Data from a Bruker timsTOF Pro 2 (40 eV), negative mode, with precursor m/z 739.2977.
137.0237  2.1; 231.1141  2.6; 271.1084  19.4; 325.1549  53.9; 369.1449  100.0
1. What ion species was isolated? [2M-H]-
2. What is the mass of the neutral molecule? 370.1529
3. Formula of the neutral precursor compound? C20H22N2O5
4. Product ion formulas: 369.1449 C20H21N2O5-; 325.1549 C19H21N2O3-
5. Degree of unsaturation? 11
6. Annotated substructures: carboxylic acid; amide; lactam; benzene ring; furan
7. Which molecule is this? 5-{[1-(1-benzyl-5-oxopyrrolidin-3-yl)-N-methylformamido]methyl}-2-methylfuran-3-carboxylic acid
8. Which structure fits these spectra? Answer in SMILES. Cc1oc(CN(C)C(=O)C2CC(=O)N(Cc3ccccc3)C2)cc1C(=O)O
